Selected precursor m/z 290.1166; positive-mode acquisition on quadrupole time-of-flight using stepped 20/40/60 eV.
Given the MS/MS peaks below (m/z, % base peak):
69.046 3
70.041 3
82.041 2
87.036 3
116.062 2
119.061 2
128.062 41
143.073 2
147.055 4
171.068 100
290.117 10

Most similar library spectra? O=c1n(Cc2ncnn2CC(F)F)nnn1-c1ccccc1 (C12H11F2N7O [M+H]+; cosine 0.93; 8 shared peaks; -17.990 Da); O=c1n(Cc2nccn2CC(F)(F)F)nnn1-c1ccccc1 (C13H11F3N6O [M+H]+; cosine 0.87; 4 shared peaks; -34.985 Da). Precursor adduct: [M+H]+. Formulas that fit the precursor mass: C10H21ClFNO5 (+0.3 ppm), C12H12FN7O (+2.0 ppm), C11H16F5NO2 (-2.8 ppm), C13H20ClNO4 (+4.3 ppm), C16H16FNO3 (-7.3 ppm); 34 CHNOPSFCl formulas within 10 ppm. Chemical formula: C12H12FN7O. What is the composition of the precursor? C12H13FN7O+. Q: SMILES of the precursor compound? C(c1ncnn1CCF)n1nnn(-c2ccccc2)c1=O.
